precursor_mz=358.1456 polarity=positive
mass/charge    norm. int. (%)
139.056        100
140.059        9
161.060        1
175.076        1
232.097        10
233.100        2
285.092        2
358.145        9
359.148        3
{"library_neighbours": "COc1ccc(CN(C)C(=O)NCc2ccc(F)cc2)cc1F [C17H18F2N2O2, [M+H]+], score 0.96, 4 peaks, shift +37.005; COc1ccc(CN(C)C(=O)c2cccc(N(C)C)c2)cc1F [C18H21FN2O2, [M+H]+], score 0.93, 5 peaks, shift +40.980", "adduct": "[M+H]+", "neutral_mass": "357.1376", "formula": "C20H20FNO4", "precursor_ion": "C20H21FNO4+", "fragments": "232.097 C13H14NO3+, 139.056 C8H8FO+", "rdbe": "11", "smiles": "COc1ccc2c(CC(=O)N(C)Cc3ccc(OC)c(F)c3)coc2c1", "instrument": "Bruker timsTOF Pro 2", "collision_energy": "20 eV", "ccs": "187.0"}
